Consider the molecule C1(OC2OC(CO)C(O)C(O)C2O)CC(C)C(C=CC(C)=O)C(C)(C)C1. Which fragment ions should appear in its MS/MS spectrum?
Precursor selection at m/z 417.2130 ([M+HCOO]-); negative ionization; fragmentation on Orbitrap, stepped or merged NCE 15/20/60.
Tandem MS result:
44.9978 [100], 161.0457 [2], 371.2057 [5], 417.2106 [30]
